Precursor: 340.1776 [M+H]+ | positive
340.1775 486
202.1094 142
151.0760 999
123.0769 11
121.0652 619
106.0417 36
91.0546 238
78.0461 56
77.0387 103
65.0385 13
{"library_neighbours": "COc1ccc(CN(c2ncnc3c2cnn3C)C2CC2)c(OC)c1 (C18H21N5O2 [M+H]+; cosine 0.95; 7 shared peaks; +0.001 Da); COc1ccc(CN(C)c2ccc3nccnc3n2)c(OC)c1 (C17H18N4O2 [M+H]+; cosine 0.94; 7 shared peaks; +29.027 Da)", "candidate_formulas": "C15H30FNO2S2 (+0.4 ppm), C18H21N5O2 (+2.4 ppm), C15H25N5O2S (-7.6 ppm), C15H22F5N3 (-9.0 ppm); 33 CHNOPSFCl formulas within 10 ppm", "formula": "C18H21N5O2", "fragments": "202.1094 C10H12N5+; 151.0760 C9H11O2+; 121.0652 C8H9O+; 91.0546 C7H7+; 77.0387 C6H5+", "smiles": "COc1ccc(CNc2cncc(-n3nc(C)cc3C)n2)c(OC)c1", "instrument": "Bruker timsTOF Pro 2", "collision_energy": "stepped 20/40/60 eV", "ccs": "189.2"}
